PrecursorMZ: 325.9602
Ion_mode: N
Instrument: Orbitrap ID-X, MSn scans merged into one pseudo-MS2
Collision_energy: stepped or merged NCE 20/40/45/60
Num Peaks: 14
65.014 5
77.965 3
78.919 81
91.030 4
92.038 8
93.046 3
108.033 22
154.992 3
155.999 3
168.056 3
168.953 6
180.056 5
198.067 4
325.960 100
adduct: [M-H]-
formula: C11H10BrN3O2S
fragments: 168.953 C6H4BrN-, 93.046 C5H5N2-, 92.038 C5H4N2-, 91.030 C5H3N2-, 78.919 Br-
groups: aniline nitrogen, sulfonamide, benzene ring, pyridine, aryl bromide
smiles: NS(=O)(=O)c1cnccc1Nc1cccc(Br)c1
